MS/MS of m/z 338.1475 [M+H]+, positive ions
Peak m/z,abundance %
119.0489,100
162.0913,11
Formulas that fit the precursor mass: C17H18F3N3O (+0.1 ppm), C16H29Cl2NS (+1.3 ppm), C11H20FN5O6 (+1.4 ppm), C19H22ClF2N (-2.0 ppm); 23 CHNOPSFCl formulas within 5 ppm. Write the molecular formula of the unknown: C17H18F3N3O. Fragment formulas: 162.0913 C10H12NO+; 119.0489 C8H7O+. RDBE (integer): 9. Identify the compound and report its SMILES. c1cccc(C(=O)NCCn2nc(C(F)(F)F)cc2C2CC2)c1C. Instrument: Orbitrap ID-X. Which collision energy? NCE 30.
